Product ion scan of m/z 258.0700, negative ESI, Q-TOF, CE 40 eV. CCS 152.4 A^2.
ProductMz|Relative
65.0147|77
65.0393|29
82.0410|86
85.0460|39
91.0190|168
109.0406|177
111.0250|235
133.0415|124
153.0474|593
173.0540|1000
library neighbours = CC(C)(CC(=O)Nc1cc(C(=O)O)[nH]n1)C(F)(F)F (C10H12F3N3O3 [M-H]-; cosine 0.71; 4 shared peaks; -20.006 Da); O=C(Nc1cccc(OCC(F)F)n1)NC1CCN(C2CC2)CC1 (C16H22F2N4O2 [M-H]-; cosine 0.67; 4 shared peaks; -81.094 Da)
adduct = [M-H]-
neutral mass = 259.0768
formula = C10H11F2N3O3
fragments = 111.0250 C6H4FO-; 109.0406 C5H5N2O-; 91.0190 C6H3O-; 82.0410 C3H4N3-; 65.0147 C3HN2-
smiles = O=C(CC1CC(F)(F)C1)Nc1cc(C(=O)O)[nH]n1
name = 3-[2-(3,3-difluorocyclobutyl)acetamido]-1H-pyrazole-5-carboxylic acid
